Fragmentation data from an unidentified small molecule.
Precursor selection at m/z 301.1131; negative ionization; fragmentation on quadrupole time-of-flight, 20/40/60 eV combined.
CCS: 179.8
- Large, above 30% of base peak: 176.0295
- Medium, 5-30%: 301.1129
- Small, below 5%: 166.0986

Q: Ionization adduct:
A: [M-H]-
Q: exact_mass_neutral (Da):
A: 302.1201
Q: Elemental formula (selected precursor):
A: C15H17N4OS-
Q: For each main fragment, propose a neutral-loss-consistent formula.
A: 176.0295 C8H6N3S-
Q: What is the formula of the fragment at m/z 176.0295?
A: C8H6N3S-
Q: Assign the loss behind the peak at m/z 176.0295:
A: C7H11NO
Q: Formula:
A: C15H18N4OS
Q: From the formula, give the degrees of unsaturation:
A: 9
Q: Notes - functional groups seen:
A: urea; benzene ring
Q: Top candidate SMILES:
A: O=C(Nc1nc(-c2ccccc2)ns1)NC1CCCCC1
